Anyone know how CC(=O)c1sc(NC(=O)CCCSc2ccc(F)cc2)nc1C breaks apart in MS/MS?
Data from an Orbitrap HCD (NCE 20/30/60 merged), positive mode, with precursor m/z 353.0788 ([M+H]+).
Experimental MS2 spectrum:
[353.0792, 6] = C16H18FN2O2S2+|[225.0693, 5] = C10H13N2O2S+|[197.0431, 100] = C10H10FOS+|[169.0481, 19] = C9H10FS+|[157.0430, 28] = C6H9N2OS+|[155.0325, 11] = C8H8FS+|[141.0170, 23] = C7H6FS+|[127.0014, 22] = C6H4FS+|[115.0326, 12] = C4H7N2S+|[73.0106, 3] = C3H5S+|[69.0334, 20] = C4H5O+|[44.9794, 3] = CHS+
